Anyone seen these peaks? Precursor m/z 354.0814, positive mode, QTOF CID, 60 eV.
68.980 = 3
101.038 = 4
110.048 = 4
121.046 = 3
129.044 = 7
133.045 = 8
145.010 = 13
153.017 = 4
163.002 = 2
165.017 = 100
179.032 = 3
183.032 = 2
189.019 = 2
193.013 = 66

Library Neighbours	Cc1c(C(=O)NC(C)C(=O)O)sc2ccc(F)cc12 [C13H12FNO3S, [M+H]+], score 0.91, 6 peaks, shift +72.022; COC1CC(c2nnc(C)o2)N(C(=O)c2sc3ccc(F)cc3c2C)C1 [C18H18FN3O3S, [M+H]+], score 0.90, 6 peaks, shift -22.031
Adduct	[M+H]+
Neutral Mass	353.0733
Candidate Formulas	C15H14F2N3O3P (+0.1 ppm), C16H16FNO5S (+2.3 ppm), C11H20ClF3NO4P (-8.3 ppm); 112 CHNOPSFCl formulas within 10 ppm
Formula	C16H16FNO5S
Precursor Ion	C16H17FNO5S+
Fragments	165.017 C9H6FS+; 153.017 C8H6FS+; 145.010 C9H5S+
Groups	carboxylic acid; amide; methoxy; benzene ring; morpholine; thiophene; aryl fluoride
Smiles	O=C(c1sc2cccc(F)c2c1COC)N1CCOCC1C(=O)O
